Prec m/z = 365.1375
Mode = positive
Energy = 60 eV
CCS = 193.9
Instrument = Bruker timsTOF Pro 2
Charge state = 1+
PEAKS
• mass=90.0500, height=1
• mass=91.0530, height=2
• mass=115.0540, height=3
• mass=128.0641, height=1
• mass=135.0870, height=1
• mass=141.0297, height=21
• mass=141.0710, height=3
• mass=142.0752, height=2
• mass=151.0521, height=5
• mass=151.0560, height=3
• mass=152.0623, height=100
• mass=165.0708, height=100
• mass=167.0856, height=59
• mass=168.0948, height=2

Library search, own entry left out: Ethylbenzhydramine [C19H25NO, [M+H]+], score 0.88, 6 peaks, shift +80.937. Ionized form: [M+Na]+. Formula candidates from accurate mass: C21H18N4O (+0.6 ppm), C21H26S2 (+2.0 ppm), C15H20F2N4O3 (-6.0 ppm), C15H23ClN4O3 (+7.0 ppm); 55 CHNOPSFCl formulas within 10 ppm. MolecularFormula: C21H18N4O. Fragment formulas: 167.0856 C13H11+, 165.0708 C13H9+. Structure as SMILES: c1cccc(C(c2ccccc2)N(C)C(=O)c2cn3cccnc3n2)c1. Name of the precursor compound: N-(diphenylmethyl)-N-methylimidazo[1,2-a]pyrimidine-2-carboxamide.
